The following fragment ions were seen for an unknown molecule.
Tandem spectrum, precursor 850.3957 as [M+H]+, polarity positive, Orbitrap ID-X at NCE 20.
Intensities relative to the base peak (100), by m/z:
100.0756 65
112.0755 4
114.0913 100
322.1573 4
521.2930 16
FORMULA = C46H55N7O7S
SMILES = CN(C)S(=O)(=O)N1CCN(c2ccc(OCc3c(-c4cccc5c(CCCOc6cccc7ccccc67)c(C(=O)O)n(CCN6CCOCC6)c45)c(C)nn3C)cc2)CC1
